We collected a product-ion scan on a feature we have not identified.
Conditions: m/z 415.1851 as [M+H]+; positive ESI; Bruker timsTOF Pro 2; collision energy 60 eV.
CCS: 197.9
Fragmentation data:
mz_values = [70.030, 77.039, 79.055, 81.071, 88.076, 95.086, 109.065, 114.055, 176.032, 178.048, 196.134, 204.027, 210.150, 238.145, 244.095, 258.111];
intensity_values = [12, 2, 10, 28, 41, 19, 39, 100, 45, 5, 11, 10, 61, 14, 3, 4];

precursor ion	C20H26F3N2O4+
fragments	176.032 C7H5F3NO+; 114.055 C5H8NO2+; 88.076 C4H10NO+
formula	C20H25F3N2O4
smiles	O=C(CC1(CC(=O)N2CCOCC2)CCCC1)Nc1ccc(OC(F)(F)F)cc1
